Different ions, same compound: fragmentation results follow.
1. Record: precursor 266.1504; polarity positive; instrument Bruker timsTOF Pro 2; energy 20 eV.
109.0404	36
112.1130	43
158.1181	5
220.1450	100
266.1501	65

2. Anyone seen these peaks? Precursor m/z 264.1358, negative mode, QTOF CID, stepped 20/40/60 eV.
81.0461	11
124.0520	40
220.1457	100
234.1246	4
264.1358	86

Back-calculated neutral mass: 265.1431 from 266.1504 as [M+H]+; 265.1431 from 264.1358 as [M-H]-.
- What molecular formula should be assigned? C13H19N3O3
- Annotate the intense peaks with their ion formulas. from the [M+H]+ precursor, 220.1450 C12H18N3O+; 158.1181 C8H16NO2+; 112.1130 C7H14N+; 109.0404 C5H5N2O+
- Top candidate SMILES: Cc1cc(C(=O)N2CCC(C(=O)O)(C(C)C)C2)n[nH]1
